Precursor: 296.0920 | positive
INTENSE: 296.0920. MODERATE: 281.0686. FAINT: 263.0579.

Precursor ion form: [M+H]+. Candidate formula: C17H13NO4. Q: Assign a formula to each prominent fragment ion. 281.0686 C16H11NO4+. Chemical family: Aristolactams. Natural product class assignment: Alkaloids; Tyrosine alkaloids; Aporphine alkaloids. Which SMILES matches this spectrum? COc1c(OC)c(O)c2c3c(cc4ccccc42)NC(=O)c13. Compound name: Piperolactam D. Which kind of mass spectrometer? Orbitrap ID-X. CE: NCE 20%.
